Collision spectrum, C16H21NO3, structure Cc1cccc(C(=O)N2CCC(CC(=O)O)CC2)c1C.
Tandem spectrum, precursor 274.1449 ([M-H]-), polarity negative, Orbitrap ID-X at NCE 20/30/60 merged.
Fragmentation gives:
274.1442 -> 100, 230.1544 -> 32, 105.0705 -> 12, 148.0763 -> 8,
124.0762 -> 4, 41.9981 -> 4, 202.1231 -> 3
